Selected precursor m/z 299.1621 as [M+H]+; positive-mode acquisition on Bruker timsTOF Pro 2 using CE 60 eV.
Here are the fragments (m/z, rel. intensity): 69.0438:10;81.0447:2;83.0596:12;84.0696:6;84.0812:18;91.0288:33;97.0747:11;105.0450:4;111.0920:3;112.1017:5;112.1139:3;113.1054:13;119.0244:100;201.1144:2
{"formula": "C15H18N6O", "smiles": "c1c[nH]c(C2CN(C(=O)c3c[nH]c(C#N)c3)CCN2CC)n1"}
